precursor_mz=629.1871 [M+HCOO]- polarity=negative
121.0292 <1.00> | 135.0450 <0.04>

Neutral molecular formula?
C30H32O12
Annotated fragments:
135.0450 C8H7O2-, 121.0292 C7H5O2-
Which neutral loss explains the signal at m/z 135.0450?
C23H26O12
Biosynthetic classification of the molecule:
Terpenoids; Monoterpenoids
Which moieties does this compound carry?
ester; alcohol; glycoside; benzene ring
Structure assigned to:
Benzoylpaeoniflorin
Resolved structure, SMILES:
O(CC1OC(OC23CC4C5(O)CC2(C)OC(O5)C43COC(=O)c2ccccc2)C(O)C(O)C1O)C(=O)c1ccccc1
Genus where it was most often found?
Paeonia
Instrument:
Orbitrap ID-X
Energy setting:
60% (normalized)
